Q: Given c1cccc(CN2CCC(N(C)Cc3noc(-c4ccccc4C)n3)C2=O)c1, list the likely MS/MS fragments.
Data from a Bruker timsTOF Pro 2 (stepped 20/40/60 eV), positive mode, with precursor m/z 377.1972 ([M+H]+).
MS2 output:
217.1353: 1.000 C13H17N2O+
91.0547: 0.164 C7H7+
189.1395: 0.128 C12H17N2+
72.0814: 0.051 C4H10N+
CCS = 193.1
